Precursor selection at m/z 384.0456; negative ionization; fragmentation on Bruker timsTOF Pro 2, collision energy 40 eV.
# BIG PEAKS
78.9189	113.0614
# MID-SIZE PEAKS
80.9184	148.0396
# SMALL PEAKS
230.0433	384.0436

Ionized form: [M-H]-
Which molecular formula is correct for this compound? C16H20BrNO5
Give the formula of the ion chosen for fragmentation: C16H19BrNO5-
Write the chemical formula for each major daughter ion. 230.0433 C12H8NO4-; 113.0614 C6H9O2-; 78.9189 Br-
Diagnostic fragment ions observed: 78.9189 = bromide
Q: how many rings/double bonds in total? 7
Elucidated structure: COc1cc(Br)c(CNC(=O)C2(C(=O)O)CC2(C)C)cc1OC
Which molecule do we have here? 1-{[(2-bromo-4,5-dimethoxyphenyl)methyl]carbamoyl}-2,2-dimethylcyclopropane-1-carboxylic acid
